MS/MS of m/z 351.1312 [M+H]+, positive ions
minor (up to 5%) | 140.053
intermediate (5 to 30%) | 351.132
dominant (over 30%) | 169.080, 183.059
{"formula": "C16H22N4OS2", "fragments": "183.059 C8H11N2OS+, 169.080 C8H13N2S+", "rdbe": "8", "smiles": "CCc1nc(CCNC(=O)N2CCC(c3nccs3)CC2)cs1", "instrument": "Bruker timsTOF Pro 2", "collision_energy": "20 eV", "ccs": "185.5"}
